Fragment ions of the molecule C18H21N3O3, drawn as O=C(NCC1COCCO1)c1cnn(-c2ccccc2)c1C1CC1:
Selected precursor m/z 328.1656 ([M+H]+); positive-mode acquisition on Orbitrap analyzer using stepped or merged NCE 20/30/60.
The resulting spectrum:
211.087 100 C13H11N2O+
183.092 39 C12H11N2+
182.084 17 C12H10N2+
168.068 9 C11H8N2+
156.081 8
166.065 8 C12H8N+
167.073 6 C12H9N+
129.070 6
181.076 5 C12H9N2+
80.049 5 C5H6N+
328.166 4 C18H22N3O3+
185.107 3 C12H13N2+
